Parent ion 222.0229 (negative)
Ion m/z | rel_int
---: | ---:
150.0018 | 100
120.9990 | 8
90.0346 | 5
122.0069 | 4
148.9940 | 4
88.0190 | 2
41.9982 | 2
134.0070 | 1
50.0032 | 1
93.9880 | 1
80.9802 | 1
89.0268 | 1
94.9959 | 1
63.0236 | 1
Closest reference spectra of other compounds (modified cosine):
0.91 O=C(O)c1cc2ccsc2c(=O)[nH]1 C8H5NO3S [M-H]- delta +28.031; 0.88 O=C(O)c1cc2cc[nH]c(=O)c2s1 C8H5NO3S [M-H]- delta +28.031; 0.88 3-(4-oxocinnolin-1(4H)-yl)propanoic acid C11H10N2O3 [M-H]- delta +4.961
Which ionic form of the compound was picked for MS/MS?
[M-H]-
Formulas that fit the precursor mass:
C10H9NO3S (-0.6 ppm), C5H10ClN5OS (+3.2 ppm), C7H7F2NO5 (+4.2 ppm), C10H7ClFN3 (-4.8 ppm); 6 CHNOPSFCl formulas within 5 ppm
Which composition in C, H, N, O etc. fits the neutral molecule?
C10H9NO3S
Interpreted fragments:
150.0018 C7H4NOS-, 148.9940 C7H3NOS-, 122.0069 C6H4NS-, 120.9990 C6H3NS-
Suggested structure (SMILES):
CCOc1ccnc2sc(C(=O)O)cc12
Instrument:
Orbitrap ID-X
Collision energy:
NCE 60
